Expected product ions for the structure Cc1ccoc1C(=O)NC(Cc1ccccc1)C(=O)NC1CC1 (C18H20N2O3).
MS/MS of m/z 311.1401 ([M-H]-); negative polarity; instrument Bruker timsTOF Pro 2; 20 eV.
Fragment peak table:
124.040 | 32 "C6H6NO2-" / 133.065 | 6 "C9H9O-" / 159.081 | 4 "C11H11O-" / 186.093 | 100 "C12H12NO-" / 220.086 | 4 "C11H12N2O3-" / 229.099 | 7 "C13H13N2O2-" / 311.141 | 37 "C18H19N2O3-"
CCS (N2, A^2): 176.8
